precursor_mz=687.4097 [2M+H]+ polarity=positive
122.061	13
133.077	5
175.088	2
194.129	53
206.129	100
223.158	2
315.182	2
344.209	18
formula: C18H25N5O2
smiles: O=C(NCC1CCC(=O)N(C)C1c1cnn(C)c1)c1cc[nH]c1CC
name: 2-ethyl-N-{[(2S,3R)-1-methyl-2-(1-methyl-1H-pyrazol-4-yl)-6-oxopiperidin-3-yl]methyl}-1H-pyrrole-3-carboxamide
instrument: Bruker timsTOF Pro 2
collision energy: 40 eV
ccs: 269.9
